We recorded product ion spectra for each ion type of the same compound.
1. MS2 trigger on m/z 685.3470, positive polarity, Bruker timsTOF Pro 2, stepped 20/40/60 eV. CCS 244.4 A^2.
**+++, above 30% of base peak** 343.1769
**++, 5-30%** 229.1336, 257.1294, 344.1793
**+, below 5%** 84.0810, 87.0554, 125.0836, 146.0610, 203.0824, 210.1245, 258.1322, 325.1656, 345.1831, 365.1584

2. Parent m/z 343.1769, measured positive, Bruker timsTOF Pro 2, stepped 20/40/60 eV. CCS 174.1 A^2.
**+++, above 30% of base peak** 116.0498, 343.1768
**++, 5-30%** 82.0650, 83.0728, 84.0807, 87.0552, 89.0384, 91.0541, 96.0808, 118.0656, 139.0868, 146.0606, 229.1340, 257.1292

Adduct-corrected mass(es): 342.1699 from 685.3470 as [2M+H]+; 342.1696 from 343.1769 as [M+H]+.
Q: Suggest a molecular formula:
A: C18H22N4O3
Q: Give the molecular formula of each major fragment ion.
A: from the [M+H]+ precursor, 257.1292 C15H17N2O2+; 229.1340 C14H17N2O+; 146.0606 C9H8NO+; 116.0498 C8H6N+; 82.0650 C5H8N+
Q: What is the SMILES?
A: C1CN(C2CCN(C(=O)COc3ccc(CC#N)cc3)CC2)C(=O)N1
Q: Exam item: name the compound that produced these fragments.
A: 2-(4-{2-oxo-2-[4-(2-oxoimidazolidin-1-yl)piperidin-1-yl]ethoxy}phenyl)acetonitrile
